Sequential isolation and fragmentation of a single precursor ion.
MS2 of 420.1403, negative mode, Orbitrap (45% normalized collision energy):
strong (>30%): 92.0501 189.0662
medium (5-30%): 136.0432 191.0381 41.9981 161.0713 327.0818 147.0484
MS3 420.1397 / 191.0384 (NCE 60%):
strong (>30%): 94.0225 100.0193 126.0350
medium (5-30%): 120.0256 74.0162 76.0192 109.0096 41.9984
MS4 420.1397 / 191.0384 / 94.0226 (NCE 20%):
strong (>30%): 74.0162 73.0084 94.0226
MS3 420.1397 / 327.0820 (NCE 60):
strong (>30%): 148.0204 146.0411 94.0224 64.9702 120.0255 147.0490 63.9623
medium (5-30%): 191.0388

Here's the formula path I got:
C20H23FN3O4S-, minus C6H7N gives C14H16FN2O4S-
1. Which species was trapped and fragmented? [M-H]-
2. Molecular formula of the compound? C20H24FN3O4S
3. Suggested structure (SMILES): CCN(CC)S(=O)(=O)c1cc(C(=O)NC(C)C(=O)Nc2ccccc2)ccc1F
